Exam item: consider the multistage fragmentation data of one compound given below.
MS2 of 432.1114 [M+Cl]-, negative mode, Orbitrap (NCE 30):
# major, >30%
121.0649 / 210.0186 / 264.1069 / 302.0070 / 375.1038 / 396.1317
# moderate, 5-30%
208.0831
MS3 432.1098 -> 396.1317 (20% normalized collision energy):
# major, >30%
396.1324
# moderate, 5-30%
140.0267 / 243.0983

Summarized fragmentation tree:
C19H20Cl2N7O- -(ClH)-> C19H19ClN7O-
- What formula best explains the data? C19H20ClN7O
- Which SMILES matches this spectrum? C1CC(C(=O)Nc2ccc(C)cc2Cl)CN(c2ccc(-n3cncn3)nn2)C1
